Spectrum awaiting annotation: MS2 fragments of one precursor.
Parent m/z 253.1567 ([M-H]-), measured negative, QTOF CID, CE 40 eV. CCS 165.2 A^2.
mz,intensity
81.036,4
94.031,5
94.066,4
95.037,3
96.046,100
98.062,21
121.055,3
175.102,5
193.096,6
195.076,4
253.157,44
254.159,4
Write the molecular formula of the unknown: C13H22N2O3
Proposed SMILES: COCC1(CNC(=O)C2CCCC(=O)N2)CCC1
